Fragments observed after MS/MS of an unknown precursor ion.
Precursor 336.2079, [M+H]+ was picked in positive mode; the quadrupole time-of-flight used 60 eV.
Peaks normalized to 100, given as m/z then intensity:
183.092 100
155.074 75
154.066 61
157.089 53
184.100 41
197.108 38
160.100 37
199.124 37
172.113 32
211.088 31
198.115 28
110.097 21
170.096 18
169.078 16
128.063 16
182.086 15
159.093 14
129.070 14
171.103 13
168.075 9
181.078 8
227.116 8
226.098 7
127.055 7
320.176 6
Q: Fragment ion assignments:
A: 211.088 C13H11N2O+, 199.124 C13H15N2+, 197.108 C13H13N2+, 184.100 C12H12N2+, 183.092 C12H11N2+, 160.100 C10H12N2+, 155.074 C11H9N+, 154.066 C11H8N+
Q: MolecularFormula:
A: C21H25N3O
Q: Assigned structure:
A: C1CCC2(CC2)CN1C(=O)c1cncc(-c2ccc(N(C)C)cc2)c1
Q: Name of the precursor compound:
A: 4-(5-{5-azaspiro[2.5]octane-5-carbonyl}pyridin-3-yl)-N,N-dimethylaniline
